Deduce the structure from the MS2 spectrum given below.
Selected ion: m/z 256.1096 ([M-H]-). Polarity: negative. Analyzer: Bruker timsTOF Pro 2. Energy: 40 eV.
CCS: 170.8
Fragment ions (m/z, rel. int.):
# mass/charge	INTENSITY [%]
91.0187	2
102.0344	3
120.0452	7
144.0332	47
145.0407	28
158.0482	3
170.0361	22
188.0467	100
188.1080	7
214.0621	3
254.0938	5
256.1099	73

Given [M-H]-, one obtains M = 256.1096 + 1.0073 = 257.1169 Da.
Tolerance 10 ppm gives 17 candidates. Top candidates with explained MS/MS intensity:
C6H17ClFN7O +0.6 ppm, 74%
C14H15N3O2 +1.7 ppm, 100%
C12H20NO3P -4.7 ppm, 86%
C9H16ClN7 +5.1 ppm, 97%
C7H12FN9O +7.7 ppm, 100%
Candidate C14H15N3O2 preferred (+1.7 ppm, RDBE 9); candidates such as C7H12FN9O achieve the same coverage only with more heteroatom kinds.
The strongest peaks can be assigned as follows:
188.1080 C12H14NO-, loss of C2N2O
188.0467 C9H6N3O2-, loss of C5H8
170.0361 C9H4N3O-, loss of C5H10O
145.0407 C8H5N2O-, loss of C6H9NO
144.0332 C8H4N2O-, loss of C6H10NO
Annotated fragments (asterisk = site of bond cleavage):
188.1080 *c1ccc(C(=O)NC2CCCC2)cc1
188.0467 *NC(=O)c1ccc(-c2ncno2)cc1
145.0407 *c1ccc(-c2ncno2)cc1
144.0332 *c1ccc(-c2ncno2)cc1
Best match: N-cyclopentyl-4-(1,2,4-oxadiazol-5-yl)benzamide (C14H15N3O2), SMILES O=C(NC1CCCC1)c1ccc(-c2ncno2)cc1
